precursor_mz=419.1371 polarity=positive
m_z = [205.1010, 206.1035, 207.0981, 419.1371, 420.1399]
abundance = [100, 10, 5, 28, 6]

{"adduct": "[M+H]+", "candidate_formulas": "C17H24F2N4O2S2 (-2.5 ppm), C17H21F3N4O3S (+2.8 ppm), C22H24ClFN2OS (+3.9 ppm), C16H19N8O4P (+7.5 ppm); 205 CHNOPSFCl formulas within 10 ppm", "formula": "C17H21F3N4O3S", "smiles": "CS(=O)(=O)NCC1CCCCN1Cc1nc(-c2cccc(C(F)(F)F)c2)no1", "instrument": "Bruker timsTOF Pro 2", "collision_energy": "20 eV", "ccs": "194.8"}
